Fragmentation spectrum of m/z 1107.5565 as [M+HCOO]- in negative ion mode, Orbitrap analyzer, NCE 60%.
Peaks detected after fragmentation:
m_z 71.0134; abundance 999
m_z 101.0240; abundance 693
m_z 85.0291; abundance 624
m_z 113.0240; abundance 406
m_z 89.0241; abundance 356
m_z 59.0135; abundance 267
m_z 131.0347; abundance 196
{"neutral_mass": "1062.5611", "precursor_ion": "C53H87O24-", "fragments": "131.0347 C5H7O4-, 113.0240 C5H5O3-, 101.0240 C4H5O3-, 89.0241 C3H5O3-, 85.0291 C4H5O2-, 71.0134 C3H3O2-, 59.0135 C2H3O2-", "diagnostic_ions": "113.0240 = hexuronic-acid or hexose ring fragment, 59.0135 = acetate or sugar cross-ring ion", "formula": "C52H86O22", "name": "desglucoanagalloside B", "smiles": "C12CCC34OCC5(CCC(C)(C)CC53)C(O)CC4(C)C1(C)CCC1C(C)(CO)C(OC3OCC(OC4OC(CO)C(O)C(O)C4OC4OCC(O)C(O)C4O)C(O)C3OC3OC(CO)C(O)C(O)C3O)CCC12C"}
